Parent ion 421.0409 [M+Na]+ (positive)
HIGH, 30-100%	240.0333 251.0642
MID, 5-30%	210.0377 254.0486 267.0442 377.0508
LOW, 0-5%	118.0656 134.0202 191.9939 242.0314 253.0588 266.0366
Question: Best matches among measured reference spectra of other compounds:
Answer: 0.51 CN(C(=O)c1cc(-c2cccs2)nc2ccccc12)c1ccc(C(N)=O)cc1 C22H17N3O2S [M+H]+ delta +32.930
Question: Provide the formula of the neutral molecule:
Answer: C18H14N4O3S2
Question: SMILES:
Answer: CC(=O)N(c1ccccc1)c1nc(Cn2nc(-c3cccs3)oc2=O)cs1
Question: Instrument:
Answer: Bruker timsTOF Pro 2
Question: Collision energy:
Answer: 40 eV
Question: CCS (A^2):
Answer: 196.6
